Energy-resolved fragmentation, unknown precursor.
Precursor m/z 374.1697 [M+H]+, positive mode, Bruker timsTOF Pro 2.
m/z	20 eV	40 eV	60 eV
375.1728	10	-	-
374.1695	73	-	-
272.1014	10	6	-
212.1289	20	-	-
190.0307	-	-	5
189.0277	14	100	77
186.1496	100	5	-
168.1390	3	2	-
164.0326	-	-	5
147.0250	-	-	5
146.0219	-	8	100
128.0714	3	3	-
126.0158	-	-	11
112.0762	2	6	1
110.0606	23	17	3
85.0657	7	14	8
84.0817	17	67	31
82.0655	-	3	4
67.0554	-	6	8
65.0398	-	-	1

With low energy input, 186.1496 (C10H20NO2+) is the prominent product ion; with high energy input, 146.0219 (C6H3F3N+) is.
fragments: 272.1014 C12H13F3N3O+; 212.1289 C11H18NO3+; 189.0277 C7H4F3N2O+; 186.1496 C10H20NO2+; 146.0219 C6H3F3N+; 110.0606 C6H8NO+; 85.0657 C5H9O+; 84.0817 C5H10N+
formula: C17H22F3N3O3
smiles: O=C(Nc1cc(C(F)(F)F)ccn1)N1CCC(OCC2CCCO2)CC1
